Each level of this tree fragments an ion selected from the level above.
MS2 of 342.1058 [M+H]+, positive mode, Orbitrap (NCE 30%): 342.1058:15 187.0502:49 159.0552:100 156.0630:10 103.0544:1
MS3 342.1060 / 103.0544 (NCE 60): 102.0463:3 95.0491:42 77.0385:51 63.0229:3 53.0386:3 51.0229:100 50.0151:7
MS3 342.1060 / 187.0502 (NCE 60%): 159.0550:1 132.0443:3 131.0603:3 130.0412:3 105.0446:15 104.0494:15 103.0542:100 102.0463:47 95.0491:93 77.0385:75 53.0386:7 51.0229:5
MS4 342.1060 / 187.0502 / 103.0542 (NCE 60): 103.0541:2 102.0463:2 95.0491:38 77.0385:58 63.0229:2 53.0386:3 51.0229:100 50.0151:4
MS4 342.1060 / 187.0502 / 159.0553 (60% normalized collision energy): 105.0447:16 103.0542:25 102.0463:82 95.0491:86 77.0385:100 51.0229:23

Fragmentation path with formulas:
C15H15F3N3O3+, minus C5H8F3NO gives C10H7N2O2+, minus CO gives C9H7N2O+
Formula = C15H14F3N3O3
Smiles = O=C(Cc1n[nH]c(=O)c2ccccc12)N1CCOC(C(F)(F)F)C1
